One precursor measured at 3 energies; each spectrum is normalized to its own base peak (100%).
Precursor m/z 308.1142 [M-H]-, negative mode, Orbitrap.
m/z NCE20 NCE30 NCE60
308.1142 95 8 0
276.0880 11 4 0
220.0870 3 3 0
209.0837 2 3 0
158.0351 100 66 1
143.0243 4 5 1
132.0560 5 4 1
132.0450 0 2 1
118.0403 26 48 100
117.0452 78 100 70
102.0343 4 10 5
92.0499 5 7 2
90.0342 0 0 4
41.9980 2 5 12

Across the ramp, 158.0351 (C8H4N3O-) is the base peak at the low end and 118.0403 (C6H4N3-) at the high end.
{"fragments": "276.0880 C15H10N5O-; 158.0351 C8H4N3O-; 118.0403 C6H4N3-; 117.0452 C7H5N2-; 102.0343 C7H4N-; 41.9980 CNO-", "formula": "C16H15N5O2", "smiles": "COc1ccccc1C=NNC(=O)Cn1nc2ccccc2n1"}
